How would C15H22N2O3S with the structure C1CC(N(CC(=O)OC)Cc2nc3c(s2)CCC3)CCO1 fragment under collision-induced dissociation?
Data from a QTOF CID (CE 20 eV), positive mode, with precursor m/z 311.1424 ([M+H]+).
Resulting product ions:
- S (above 30% of base peak): 138.0380 [C7H8NS+]
- M (5-30%): 140.0344 174.1131 [C8H16NO3+] 311.1433 [C15H23N2O3S+]
